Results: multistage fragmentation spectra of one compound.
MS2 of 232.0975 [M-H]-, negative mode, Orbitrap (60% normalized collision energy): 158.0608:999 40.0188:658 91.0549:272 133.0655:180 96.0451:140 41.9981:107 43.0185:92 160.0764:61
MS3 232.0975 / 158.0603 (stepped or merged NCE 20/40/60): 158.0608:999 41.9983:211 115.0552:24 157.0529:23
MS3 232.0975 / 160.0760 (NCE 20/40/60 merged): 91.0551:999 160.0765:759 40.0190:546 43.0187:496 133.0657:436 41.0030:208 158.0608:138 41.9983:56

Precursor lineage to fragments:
C13H14NO3-, minus C3H6O2 gives C10H8NO-
C13H14NO3-, minus C3H4O2 gives C10H10NO-
Formula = C13H15NO3
Smiles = c1ccc(C)cc1C(=O)N1CCCC1C(=O)O
